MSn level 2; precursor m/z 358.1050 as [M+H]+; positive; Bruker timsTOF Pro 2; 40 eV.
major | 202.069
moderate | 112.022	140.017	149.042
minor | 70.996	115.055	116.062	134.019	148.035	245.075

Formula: C18H19N3OS2
Smiles: Cc1nc(C)c(C(=O)NCCc2nc(-c3ccccc3)c(C)s2)s1
